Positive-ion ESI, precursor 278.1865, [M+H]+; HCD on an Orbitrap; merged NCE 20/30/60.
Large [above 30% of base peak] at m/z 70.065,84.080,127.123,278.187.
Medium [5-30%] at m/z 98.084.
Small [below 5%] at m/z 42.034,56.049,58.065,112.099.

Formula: C15H23N3O2
Smiles: CC(C(=O)NCc1cccc(O)c1)N1CCN(C)CC1
